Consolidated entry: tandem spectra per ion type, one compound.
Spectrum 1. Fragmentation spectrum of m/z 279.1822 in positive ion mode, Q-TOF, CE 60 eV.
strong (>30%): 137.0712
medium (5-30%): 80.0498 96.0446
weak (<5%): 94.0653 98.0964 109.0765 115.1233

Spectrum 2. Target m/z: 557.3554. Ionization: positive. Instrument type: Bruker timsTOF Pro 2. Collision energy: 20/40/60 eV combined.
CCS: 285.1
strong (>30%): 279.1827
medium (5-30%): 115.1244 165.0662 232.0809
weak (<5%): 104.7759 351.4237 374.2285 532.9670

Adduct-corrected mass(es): 278.1749 from 279.1822 as [M+H]+, 278.1741 from 557.3554 as [2M+H]+.
Which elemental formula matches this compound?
C14H22N4O2
Write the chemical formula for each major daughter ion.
from the [2M+H]+ precursor, 279.1827 C14H23N4O2+; 165.0662 C8H9N2O2+; 115.1244 C6H15N2+
Which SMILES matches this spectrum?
Cc1nc(C)c(CC(=O)N2CC(C)NC(C)C2)c(=O)[nH]1
